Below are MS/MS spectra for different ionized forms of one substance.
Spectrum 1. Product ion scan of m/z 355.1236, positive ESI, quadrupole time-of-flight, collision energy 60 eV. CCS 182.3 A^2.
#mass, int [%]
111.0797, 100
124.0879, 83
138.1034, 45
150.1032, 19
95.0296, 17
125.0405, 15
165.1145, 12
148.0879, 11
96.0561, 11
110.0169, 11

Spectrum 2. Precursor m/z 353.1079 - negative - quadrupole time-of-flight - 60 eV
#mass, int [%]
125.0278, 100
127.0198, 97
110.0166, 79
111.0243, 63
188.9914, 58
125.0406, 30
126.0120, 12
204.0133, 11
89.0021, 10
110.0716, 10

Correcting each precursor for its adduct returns 354.1163 from 355.1236 as [M+H]+; 354.1152 from 353.1079 as [M-H]-.
Identify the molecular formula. C15H19FN4O3S. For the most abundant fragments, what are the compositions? from the [M+H]+ precursor, 125.0405 C7H6FO+; 96.0561 C4H6N3+; 95.0296 C6H4F+. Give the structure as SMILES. CCc1nc2n(n1)CC(NS(=O)(=O)c1ccc(F)c(OC)c1)CC2. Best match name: N-{2-ethyl-5H,6H,7H,8H-[1,2,4]triazolo[1,5-a]pyridin-6-yl}-4-fluoro-3-methoxybenzene-1-sulfonamide.
